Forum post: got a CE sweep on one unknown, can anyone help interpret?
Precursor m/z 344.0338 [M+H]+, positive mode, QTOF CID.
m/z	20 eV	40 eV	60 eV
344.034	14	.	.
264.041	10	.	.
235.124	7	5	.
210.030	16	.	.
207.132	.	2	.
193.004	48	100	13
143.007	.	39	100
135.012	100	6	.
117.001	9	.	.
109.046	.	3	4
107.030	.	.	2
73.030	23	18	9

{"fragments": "210.030 C8H8ClF3N+; 193.004 C8H5ClF3+; 135.012 C4H7O3S+", "formula": "C12H13ClF3NO3S", "smiles": "CS(=O)(=O)CCC(=O)NC(c1ccc(Cl)cc1)C(F)(F)F"}
